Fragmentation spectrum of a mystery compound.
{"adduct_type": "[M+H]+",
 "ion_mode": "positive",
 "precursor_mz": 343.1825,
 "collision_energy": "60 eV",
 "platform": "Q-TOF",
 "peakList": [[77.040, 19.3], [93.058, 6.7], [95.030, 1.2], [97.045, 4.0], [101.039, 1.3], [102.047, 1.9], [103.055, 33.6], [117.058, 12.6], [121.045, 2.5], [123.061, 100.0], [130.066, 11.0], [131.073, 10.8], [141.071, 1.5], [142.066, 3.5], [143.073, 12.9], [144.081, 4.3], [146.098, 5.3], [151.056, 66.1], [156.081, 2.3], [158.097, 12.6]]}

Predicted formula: C20H23FN2O2
What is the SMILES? Cc1cc(C(=O)N2CCC(O)(Cc3ccccn3)CC2)cc(C)c1F
